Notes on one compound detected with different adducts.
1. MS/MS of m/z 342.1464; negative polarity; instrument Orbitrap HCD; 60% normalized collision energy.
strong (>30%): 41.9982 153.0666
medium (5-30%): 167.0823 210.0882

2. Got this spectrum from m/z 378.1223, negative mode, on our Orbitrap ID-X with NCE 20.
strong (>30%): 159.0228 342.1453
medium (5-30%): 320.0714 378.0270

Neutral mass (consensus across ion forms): 343.1537 from 342.1464 as [M-H]-, 343.1529 from 378.1223 as [M+Cl]-
Which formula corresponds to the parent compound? C18H21N3O4. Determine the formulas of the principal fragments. from the [M-H]- precursor, 210.0882 C9H12N3O3-; 167.0823 C8H11N2O2-; 153.0666 C7H9N2O2-; 41.9982 CNO-. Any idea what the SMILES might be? O=C(CN1C(=O)NC2(CCCC2)C1=O)NC1c2ccccc2CC1O.
